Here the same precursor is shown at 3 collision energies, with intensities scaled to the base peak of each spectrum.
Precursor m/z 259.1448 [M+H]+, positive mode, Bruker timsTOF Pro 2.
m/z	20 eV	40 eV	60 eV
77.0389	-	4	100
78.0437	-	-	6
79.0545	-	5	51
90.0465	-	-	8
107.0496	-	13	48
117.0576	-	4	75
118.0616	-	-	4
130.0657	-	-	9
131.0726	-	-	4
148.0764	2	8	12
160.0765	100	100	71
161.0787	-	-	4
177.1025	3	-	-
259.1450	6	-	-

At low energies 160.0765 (C10H10NO+) dominates the spectrum; 77.0389 (C6H5+) does so at high energies.
{"fragments": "160.0765 C10H10NO+, 148.0764 C9H10NO+, 117.0576 C8H7N+, 107.0496 C7H7O+, 77.0389 C6H5+", "formula": "C15H18N2O2", "name": "N-[2-(4-methyl-1,3-benzoxazol-2-yl)ethyl]pent-4-enamide", "smiles": "C=CCCC(=O)NCCc1nc2c(C)cccc2o1"}
